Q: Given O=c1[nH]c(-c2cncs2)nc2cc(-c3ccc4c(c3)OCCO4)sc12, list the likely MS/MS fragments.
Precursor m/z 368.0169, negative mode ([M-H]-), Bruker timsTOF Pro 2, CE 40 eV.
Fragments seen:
> 30 %: 311.9909
5–30 %: 278.0036	338.0062	339.9857	368.0180
CCS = 189.6
